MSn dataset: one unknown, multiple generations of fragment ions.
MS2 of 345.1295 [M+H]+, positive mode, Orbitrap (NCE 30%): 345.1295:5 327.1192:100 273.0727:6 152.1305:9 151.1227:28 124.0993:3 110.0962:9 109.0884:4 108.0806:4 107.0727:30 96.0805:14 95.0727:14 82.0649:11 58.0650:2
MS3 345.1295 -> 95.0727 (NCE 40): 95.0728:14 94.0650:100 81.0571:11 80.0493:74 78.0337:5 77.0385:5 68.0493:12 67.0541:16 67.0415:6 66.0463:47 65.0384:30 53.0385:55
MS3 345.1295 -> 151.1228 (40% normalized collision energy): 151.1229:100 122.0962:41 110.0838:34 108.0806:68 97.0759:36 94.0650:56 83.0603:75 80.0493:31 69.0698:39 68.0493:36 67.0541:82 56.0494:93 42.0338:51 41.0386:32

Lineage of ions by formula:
C15H25N2O3S2+ -(C9H16NO3S2)-> C6H9N+
C15H25N2O3S2+ -(C6H10O3S2)-> C9H15N2+
Chemical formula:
C15H24N2O3S2
Give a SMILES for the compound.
CCc1ccc(S(=O)(=O)N2CCN(CC(O)C3CC3)CC2)s1
